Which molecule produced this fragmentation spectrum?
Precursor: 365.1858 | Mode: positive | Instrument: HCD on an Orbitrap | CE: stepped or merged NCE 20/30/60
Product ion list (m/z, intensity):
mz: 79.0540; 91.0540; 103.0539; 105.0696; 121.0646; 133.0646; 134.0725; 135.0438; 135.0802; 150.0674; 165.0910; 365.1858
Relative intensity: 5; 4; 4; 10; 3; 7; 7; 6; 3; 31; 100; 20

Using [M+H]+, the arithmetic 365.1858 - 1.0073 gives 364.1785 Da for M.
Within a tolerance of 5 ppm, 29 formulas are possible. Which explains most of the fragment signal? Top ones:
C22H24N2O3 -0.5 ppm, 100%
C12H22F2N8O3 +0.6 ppm, 100%
C18H28F3O2P +1.7 ppm, 100%
C16H25N6O2P +2.4 ppm, 100%
Tie-break: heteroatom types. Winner C22H24N2O3 (-0.5 ppm, RDBE 12); runner-up C12H22F2N8O3 needs more element kinds.
Observed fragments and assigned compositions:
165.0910 C10H13O2+, loss of C12H12N2O
150.0674 C9H10O2+, loss of C13H15N2O
135.0438 C8H7O2+, loss of C14H18N2O
134.0725 C9H10O+, loss of C13H15N2O2
133.0646 C9H9O+, loss of C13H16N2O2
105.0696 C8H9+, loss of C14H16N2O3
103.0539 C8H7+, loss of C14H18N2O3
91.0540 C7H7+, loss of C15H18N2O3; benzyl/tropylium
79.0540 C6H7+, loss of C16H18N2O3
Bond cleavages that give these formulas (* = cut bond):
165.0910 *CCc1ccc(OC)c(OC)c1
150.0674 *Cc1ccc(OC)c(OC)c1
135.0438 *c1ccc(OC)c(OC)c1
79.0540 *c1ccccc1
Top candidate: 1-[2-(3,4-dimethoxyphenyl)ethyl]-2,6-dimethyl-5-phenyl-4(1H)-pyrimidinone, C22H24N2O3, SMILES O=c1nc(C)n(CCc2ccc(OC)c(OC)c2)c(C)c1-c1ccccc1
